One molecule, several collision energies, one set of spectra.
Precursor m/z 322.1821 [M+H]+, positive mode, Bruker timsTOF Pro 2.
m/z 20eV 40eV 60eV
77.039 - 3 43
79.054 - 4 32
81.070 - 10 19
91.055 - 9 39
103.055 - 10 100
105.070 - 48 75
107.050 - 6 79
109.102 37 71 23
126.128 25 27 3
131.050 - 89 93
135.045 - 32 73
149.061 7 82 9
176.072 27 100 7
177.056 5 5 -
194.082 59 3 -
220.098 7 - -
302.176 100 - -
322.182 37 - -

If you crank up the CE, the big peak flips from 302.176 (C18H24NO3+) to 103.055 (C8H7+).
Formula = C18H24FNO3
Smiles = CC(NC(=O)CCc1ccc(C(=O)O)cc1)C1CCC(F)CC1
